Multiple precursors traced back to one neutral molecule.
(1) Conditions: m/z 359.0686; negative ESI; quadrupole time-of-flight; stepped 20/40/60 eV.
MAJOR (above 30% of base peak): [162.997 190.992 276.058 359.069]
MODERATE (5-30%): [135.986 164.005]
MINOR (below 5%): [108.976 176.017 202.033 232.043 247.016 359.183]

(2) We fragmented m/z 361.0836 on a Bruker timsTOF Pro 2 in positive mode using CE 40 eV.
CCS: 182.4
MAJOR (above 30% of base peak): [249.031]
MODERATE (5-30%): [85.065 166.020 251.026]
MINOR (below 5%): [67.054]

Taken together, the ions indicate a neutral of 360.0759 from 359.0686 as [M-H]-; 360.0763 from 361.0836 as [M+H]+.
1. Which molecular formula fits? C15H15F3N2O3S
2. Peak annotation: from the [M+H]+ precursor, 249.031 C9H8F3N2OS+; 166.020 C7H6N2OS+; 85.065 C5H9O+; 67.054 C5H7+
3. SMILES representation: c1c(OCC(F)(F)F)ccc2nc(NC(=O)C3CCOCC3)sc12
